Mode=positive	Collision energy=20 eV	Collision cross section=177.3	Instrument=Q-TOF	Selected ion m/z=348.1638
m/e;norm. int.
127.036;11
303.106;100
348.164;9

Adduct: [M+H]+
Candidate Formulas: C14H20F3N5O2 (-1.1 ppm), C17H19F2N5O (+2.2 ppm), C9H23F2N7O3S (+4.1 ppm), C13H28Cl2FN3O2 (+6.5 ppm); 49 CHNOPSFCl formulas within 10 ppm
Formula: C17H19F2N5O
Fragments: 303.106 C15H13F2N4O+, 127.036 C7H5F2+
Smiles: C(CN(Cc1ccc(F)cc1F)c1ncnc2onc(C)c12)N(C)C
